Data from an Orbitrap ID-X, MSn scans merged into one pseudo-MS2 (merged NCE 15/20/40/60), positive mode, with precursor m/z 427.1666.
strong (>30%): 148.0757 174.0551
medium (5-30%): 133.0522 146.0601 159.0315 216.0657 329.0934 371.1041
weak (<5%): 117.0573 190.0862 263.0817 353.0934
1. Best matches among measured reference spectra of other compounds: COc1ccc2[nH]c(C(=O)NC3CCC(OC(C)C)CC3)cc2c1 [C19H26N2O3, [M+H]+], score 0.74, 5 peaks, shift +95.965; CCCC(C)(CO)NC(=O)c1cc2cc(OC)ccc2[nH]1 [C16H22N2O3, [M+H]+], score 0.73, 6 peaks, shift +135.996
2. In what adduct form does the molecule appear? [M+H]+
3. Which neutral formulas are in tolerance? C23H23FN2O5 (+0.5 ppm), C16H29ClFN4O4P (-1.3 ppm), C13H21F3N8O5 (+1.5 ppm); 96 CHNOPSFCl formulas within 5 ppm
4. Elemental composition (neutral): C23H23FN2O5
5. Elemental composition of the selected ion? C23H24FN2O5+
6. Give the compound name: CBP/p300-IN-1
7. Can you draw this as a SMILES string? COc1ccc2c(c1)c(C(=O)Nc1cc(C(=O)OC(C)(C)C)ccc1F)cn2C(C)=O
